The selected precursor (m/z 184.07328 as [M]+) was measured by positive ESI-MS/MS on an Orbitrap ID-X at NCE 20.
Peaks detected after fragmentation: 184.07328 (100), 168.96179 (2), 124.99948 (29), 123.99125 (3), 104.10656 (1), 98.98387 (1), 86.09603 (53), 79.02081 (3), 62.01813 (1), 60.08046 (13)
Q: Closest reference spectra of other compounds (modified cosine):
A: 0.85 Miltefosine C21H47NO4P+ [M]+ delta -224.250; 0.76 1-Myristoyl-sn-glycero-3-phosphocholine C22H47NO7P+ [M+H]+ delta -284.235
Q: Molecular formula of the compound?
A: C5H15NO4P+
Q: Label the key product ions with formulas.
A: 124.99948 C2H6O4P+, 86.09603 C5H12N+, 60.08046 C3H10N+
Q: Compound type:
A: Organonitrogen compounds
Q: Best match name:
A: phosphocholine
Q: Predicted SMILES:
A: C[N+](C)(C)CCOP(=O)(O)O
